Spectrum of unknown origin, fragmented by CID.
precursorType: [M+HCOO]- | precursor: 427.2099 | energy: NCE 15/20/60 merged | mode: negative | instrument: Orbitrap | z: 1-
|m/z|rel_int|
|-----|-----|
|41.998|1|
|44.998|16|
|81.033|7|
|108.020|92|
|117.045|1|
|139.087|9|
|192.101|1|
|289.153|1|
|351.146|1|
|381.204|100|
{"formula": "C20H26N6O2", "smiles": "O=C(Nc1cnn(Cc2ccncc2)c1)C1CCCN(C(=O)N2CCCC2)C1"}
